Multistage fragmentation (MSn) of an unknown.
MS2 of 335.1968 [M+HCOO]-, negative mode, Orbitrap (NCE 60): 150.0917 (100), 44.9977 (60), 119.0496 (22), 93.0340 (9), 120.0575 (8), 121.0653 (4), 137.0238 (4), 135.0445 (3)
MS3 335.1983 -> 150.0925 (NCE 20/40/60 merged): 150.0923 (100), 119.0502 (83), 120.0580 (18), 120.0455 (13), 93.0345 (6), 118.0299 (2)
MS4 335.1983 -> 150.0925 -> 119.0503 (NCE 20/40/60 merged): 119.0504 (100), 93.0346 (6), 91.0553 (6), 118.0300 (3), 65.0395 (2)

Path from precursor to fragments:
C18H27N2O4- -(C9H15NO3)-> C9H12NO- -(CH5N)-> C8H7O-
FORMULA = C17H26N2O2
SMILES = CC(c1cccc(O)c1)N(C)C(=O)NC1CCCCCC1
